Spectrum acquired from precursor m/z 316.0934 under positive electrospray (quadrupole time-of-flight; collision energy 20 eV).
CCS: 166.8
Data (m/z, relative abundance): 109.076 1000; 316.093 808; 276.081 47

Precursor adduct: [M+H]+. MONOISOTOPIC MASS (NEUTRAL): 315.0853. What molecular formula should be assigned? C13H15F2N3O2S. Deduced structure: Cn1cc(CCNS(=O)(=O)c2ccccc2C(F)F)cn1.
